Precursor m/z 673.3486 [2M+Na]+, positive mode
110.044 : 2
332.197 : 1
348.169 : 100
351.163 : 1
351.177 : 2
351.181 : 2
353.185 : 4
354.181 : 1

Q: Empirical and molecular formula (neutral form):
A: C19H23N3O2
Q: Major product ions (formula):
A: 348.169 C19H23N3NaO2+
Q: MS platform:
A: Bruker timsTOF Pro 2
Q: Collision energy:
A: stepped 20/40/60 eV
Q: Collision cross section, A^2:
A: 251.7
